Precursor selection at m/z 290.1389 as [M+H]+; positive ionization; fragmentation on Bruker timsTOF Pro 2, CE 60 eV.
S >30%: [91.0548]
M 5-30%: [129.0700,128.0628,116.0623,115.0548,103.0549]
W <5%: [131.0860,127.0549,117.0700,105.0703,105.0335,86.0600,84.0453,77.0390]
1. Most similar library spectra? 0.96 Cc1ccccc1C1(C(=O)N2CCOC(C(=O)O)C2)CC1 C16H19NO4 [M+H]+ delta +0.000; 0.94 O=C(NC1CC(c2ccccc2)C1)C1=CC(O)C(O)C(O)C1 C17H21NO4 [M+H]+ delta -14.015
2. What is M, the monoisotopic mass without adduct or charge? 289.1314
3. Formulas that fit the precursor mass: C16H19NO4 (+0.7 ppm), C14H24FNS2 (-6.2 ppm), C6H21Cl2N9 (+6.7 ppm); 21 CHNOPSFCl formulas within 10 ppm
4. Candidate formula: C16H19NO4
5. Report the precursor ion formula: C16H20NO4+
6. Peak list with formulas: 116.0623 C9H8+; 115.0548 C9H7+; 91.0548 C7H7+
7. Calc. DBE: 8
8. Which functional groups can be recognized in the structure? carboxylic acid; amide; benzene ring; morpholine
9. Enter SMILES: O=C(O)C1CN(C(=O)C2(Cc3ccccc3)CC2)CCO1
